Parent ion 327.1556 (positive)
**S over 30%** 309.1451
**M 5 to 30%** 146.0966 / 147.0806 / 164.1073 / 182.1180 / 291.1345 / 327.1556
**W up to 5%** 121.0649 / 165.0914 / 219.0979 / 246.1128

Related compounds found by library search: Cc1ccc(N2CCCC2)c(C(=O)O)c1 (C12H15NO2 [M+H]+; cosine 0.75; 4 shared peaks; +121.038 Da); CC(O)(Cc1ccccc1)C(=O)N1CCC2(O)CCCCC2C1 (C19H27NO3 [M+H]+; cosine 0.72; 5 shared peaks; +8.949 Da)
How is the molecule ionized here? [M+H]+
Candidate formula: C15H22N2O6
Label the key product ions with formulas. 309.1451 C15H21N2O5+, 291.1345 C15H19N2O4+, 182.1180 C10H16NO2+, 164.1073 C10H14NO+, 146.0966 C10H12N+
What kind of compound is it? Carboxylic acids and derivatives / Amino acids, peptides, and analogues
Annotated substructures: carboxylic acid, amide, ketone, alcohol, primary amine
Best-matching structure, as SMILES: CC(NC(=O)C(N)CC(O)C(=O)O)C(O)C12CC1CC=CC2=O
Which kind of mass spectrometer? Orbitrap ID-X
Collision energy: NCE 15
